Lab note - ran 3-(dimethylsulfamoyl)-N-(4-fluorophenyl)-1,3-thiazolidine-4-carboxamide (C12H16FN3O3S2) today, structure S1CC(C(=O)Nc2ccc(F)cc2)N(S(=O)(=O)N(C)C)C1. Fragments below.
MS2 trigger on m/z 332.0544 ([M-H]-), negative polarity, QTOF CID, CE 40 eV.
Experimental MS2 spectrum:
- > 30 %: 196.0230 / 84.9747 / 110.0407
- 5–30 %: 108.0119 / 149.0382
- ≤ 5 %: 63.9617
Collision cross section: 179.0
